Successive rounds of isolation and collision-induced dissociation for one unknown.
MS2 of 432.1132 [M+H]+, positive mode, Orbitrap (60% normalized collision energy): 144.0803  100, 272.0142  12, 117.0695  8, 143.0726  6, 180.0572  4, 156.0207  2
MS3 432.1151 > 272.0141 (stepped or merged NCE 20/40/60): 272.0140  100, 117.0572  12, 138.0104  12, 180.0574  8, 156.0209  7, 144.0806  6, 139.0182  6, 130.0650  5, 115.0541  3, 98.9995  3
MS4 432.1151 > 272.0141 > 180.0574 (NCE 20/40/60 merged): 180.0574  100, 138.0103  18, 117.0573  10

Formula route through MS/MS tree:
C21H23ClN3O3S+ -(C10H12N2)-> C11H11ClNO3S+ -(CO3S)-> C10H11ClN+
{"formula": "C21H22ClN3O3S", "smiles": "c1cc(C(=O)NCCc2c[nH]c3ccccc23)cc(N2CCCCS2(=O)=O)c1Cl"}
